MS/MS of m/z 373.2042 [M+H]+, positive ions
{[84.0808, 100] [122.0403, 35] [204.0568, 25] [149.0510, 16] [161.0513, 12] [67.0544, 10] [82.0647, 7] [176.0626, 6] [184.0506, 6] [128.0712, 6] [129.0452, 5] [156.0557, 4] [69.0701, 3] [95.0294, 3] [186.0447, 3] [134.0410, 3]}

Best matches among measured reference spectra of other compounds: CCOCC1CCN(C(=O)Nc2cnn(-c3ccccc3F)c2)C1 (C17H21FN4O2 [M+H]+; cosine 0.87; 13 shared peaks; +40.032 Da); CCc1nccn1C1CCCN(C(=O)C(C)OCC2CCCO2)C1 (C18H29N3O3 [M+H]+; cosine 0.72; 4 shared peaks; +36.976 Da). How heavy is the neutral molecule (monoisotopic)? 372.1962. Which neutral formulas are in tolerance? C20H25FN4O2 (+2.1 ppm), C12H29FN6O4S (+3.8 ppm), C12H30ClFN8S (-4.7 ppm), C19H33ClN2OS (-8.8 ppm); 63 CHNOPSFCl formulas within 10 ppm. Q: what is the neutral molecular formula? C20H25FN4O2. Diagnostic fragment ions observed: 84.0808 = tetrahydropyridinium (piperidine type). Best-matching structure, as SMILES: O=C(Nc1cnn(-c2ccccc2F)c1)N1CCC(OC2CCCC2)CC1. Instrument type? Bruker timsTOF Pro 2. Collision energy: 60 eV. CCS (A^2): 200.5.
